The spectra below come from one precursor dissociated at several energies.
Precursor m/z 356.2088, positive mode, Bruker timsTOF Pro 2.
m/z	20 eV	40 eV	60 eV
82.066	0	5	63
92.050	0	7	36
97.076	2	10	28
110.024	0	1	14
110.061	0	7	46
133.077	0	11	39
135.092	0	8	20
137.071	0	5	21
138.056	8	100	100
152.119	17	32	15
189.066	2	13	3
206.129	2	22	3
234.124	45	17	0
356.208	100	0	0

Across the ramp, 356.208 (C19H26N5O2+) is the base peak at the low end and 138.056 (C7H8NO2+) at the high end.
ADDUCT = [M+H]+
FRAGMENTS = 234.124 C12H16N3O2+, 206.129 C11H16N3O+, 189.066 C10H9N2O2+, 152.119 C8H14N3+, 138.056 C7H8NO2+, 137.071 C7H9N2O+, 135.092 C8H11N2+, 133.077 C8H9N2+
FORMULA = C19H25N5O2
SMILES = CCN1C(=O)CC(C(=O)N(C)Cc2ccccn2)C1c1nccn1CC
NAME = (2S,3S)-1-ethyl-2-(1-ethyl-1H-imidazol-2-yl)-N-methyl-5-oxo-N-[(pyridin-2-yl)methyl]pyrrolidine-3-carboxamide
